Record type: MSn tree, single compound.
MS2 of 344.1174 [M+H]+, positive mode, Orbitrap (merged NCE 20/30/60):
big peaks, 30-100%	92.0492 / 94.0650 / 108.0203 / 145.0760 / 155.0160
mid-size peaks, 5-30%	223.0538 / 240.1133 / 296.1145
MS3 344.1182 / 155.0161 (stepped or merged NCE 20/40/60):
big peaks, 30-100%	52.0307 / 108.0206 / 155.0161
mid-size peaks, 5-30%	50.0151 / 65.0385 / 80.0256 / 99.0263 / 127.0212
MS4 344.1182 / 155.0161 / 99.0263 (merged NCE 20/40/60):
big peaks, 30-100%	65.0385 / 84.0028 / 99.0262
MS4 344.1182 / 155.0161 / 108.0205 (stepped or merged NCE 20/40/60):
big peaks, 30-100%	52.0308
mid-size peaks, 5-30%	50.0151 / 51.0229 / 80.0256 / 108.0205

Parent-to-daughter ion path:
C16H18N5O2S+, minus C9H11N5 gives C7H7O2S+, minus C2O2 gives C5H7S+
C16H18N5O2S+, minus C9H11N5 gives C7H7O2S+, minus CH3S gives C6H4O2+
Question: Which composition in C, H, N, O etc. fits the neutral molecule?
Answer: C16H17N5O2S
Question: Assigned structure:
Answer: CSCc1ccc(C(=O)Nc2nnn(Cc3ccncc3)c2C)o1
